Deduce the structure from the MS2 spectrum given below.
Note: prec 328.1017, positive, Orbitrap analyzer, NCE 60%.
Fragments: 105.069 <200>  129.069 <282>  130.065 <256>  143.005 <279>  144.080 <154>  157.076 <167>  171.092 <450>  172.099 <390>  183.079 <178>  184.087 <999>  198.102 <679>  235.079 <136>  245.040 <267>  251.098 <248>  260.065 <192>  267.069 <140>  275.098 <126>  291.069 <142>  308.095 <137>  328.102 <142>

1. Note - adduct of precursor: [M+H]+
2. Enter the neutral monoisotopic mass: 327.0939
3. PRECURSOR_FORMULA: C18H16ClFN3+
4. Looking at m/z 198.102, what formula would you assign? C12H12N3+
5. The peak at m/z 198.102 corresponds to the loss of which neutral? C6H4ClF
6. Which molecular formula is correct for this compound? C18H15ClFN3
7. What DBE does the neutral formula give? 12
8. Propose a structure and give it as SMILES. Cc1ccc2c(c1)-c1cc(C)nn1C(c1c(F)cccc1Cl)N2
9. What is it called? 5-(2-chloro-6-fluorophenyl)-2,9-dimethyl-5,6-dihydropyrazolo[1,5-c]quinazoline
